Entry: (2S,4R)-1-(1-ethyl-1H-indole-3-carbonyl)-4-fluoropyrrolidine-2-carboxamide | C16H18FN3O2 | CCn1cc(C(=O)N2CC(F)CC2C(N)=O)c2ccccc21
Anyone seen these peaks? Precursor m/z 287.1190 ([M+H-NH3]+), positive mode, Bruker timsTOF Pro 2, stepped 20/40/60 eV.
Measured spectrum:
m/z 116.051=6[C5H7FNO+]  144.045=17[C6H7FNO2+]  144.083=2  172.076=100[C11H10NO+].
Collision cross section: 163.4
